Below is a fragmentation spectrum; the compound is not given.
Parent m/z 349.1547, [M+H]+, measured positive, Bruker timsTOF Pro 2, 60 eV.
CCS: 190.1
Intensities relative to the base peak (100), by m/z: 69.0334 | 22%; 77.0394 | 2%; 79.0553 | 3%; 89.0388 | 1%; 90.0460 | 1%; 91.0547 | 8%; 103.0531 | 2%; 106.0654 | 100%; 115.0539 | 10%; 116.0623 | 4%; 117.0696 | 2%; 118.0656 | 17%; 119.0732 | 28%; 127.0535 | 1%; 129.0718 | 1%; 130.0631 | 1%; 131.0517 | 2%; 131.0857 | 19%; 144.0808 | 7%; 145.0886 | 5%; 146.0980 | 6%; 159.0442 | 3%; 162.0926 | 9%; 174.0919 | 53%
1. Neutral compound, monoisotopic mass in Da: 348.1474
2. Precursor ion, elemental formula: C21H21N2O3+
3. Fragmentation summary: 174.0919 C11H12NO+; 162.0926 C10H12NO+; 131.0857 C10H11+; 119.0732 C8H9N+; 118.0656 C8H8N+; 115.0539 C9H7+; 106.0654 C7H8N+; 69.0334 C4H5O+
4. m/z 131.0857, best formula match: C10H11+
5. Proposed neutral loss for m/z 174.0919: C10H9NO2
6. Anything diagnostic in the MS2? 91.0547 = benzyl/tropylium
7. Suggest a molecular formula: C21H20N2O3
8. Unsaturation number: 13
9. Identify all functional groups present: amide, lactam, benzene ring
10. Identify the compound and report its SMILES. O=C(NCc1ccc(N2CCCC2=O)cc1)C1=Cc2ccccc2OC1
